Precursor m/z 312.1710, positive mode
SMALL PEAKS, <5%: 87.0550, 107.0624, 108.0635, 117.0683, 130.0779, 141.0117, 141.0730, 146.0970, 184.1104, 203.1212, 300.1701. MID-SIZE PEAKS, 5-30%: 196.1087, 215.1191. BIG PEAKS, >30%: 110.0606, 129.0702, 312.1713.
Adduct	[M+H]+
Candidate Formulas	C18H21N3O2 (+1.1 ppm), C12H27Cl2N5 (-2.0 ppm), C13H21F4N3O (+5.3 ppm), C14H17N9 (+9.7 ppm); 26 CHNOPSFCl formulas within 10 ppm
Formula	C18H21N3O2
Smiles	CN(Cc1c(C)noc1C)C(=O)NC1C2Cc3ccccc3C21
Instrument	Bruker timsTOF Pro 2
Collision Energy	20 eV
Ccs	163.4
